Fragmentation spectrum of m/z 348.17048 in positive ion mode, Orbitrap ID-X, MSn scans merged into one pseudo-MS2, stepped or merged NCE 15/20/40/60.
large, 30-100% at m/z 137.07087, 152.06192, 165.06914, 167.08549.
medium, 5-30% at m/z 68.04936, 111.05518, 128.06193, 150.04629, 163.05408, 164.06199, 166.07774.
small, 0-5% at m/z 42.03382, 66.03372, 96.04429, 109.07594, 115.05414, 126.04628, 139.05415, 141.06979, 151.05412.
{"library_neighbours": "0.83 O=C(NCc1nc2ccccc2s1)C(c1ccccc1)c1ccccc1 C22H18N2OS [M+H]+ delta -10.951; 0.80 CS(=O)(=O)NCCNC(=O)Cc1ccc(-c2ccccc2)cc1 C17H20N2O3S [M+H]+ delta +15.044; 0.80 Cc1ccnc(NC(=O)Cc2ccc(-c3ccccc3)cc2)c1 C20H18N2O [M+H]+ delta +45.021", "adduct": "[M+H]+", "formula": "C21H21N3O2", "smiles": "Cc1ccc(=O)n(C(C)C(=O)NC(c2ccccc2)c2ccccc2)n1"}
